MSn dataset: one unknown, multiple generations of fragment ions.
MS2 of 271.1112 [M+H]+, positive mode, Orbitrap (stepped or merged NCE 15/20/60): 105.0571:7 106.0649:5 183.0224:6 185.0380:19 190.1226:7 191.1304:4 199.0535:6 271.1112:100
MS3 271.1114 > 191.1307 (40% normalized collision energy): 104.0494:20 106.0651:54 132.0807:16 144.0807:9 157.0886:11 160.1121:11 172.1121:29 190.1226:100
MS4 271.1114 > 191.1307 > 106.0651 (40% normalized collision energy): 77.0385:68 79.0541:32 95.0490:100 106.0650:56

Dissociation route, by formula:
C12H19N2O3S+ -(H2NO2S)-> C12H17NO+ -(C5H9O)-> C7H8N+
Question: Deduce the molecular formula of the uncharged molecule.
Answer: C12H18N2O3S
Question: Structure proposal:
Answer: NS(=O)(=O)c1ccc(N2CCC(CO)CC2)cc1
Question: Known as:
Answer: 4-[4-(hydroxymethyl)piperidin-1-yl]benzenesulfonamide
